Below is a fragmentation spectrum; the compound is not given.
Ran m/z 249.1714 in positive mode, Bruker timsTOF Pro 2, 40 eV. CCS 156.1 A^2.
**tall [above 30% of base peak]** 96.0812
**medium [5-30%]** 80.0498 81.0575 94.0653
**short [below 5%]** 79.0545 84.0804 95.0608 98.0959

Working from [M+H-CH3OH]+: M = 249.1714 + 31.0189 = 280.1903 Da.
Tolerance 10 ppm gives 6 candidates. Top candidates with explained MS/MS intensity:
C14H24N4O2 +1.5 ppm, 100%
C11H25FN4O3 -2.6 ppm, 77%
C12H29N2O3P -4.4 ppm, 77%
C13H29ClN2O2 -5.1 ppm, 2%
C13H28O6 +6.2 ppm, 0%
C14H24N4O2 is favoured by the fragmentation data (+1.5 ppm; RDBE 5).
Taking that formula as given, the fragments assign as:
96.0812 C6H10N+, loss of C7H11N3O
95.0608 C5H7N2+, loss of C8H14N2O
94.0653 C6H8N+, loss of C7H13N3O
81.0575 C5H7N+, loss of C8H14N3O
80.0498 C5H6N+, loss of C8H15N3O
79.0545 C6H7+, loss of C7H14N4O
Portions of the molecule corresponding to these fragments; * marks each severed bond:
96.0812 *C1CCN(C)CC1
95.0608 *C(*)c1cnn(C)c1
81.0575 *C1CCN(*)CC1
80.0498 *C1CCN(*)CC1
Confirmed: COC(C(=O)N(C)C1CCN(C)CC1)c1cnn(C)c1 (C14H24N4O2).
